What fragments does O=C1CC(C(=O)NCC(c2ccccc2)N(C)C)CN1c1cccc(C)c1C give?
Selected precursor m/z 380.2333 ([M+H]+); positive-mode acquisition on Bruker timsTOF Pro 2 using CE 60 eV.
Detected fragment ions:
77.0388 49 C6H5+
79.0543 47 C6H7+
91.0543 43 C7H7+
103.0545 68 C8H7+
105.0704 199 C8H9+
107.0857 38 C8H11+
119.0733 35 C8H9N+
120.0812 117 C8H10N+
132.0812 29 C9H10N+
134.0972 999 C9H12N+
144.0812 23 C10H10N+
145.0892 35 C10H11N+
146.0608 32 C9H8NO+
160.1134 25 C11H14N+
188.1074 45 C12H14NO+
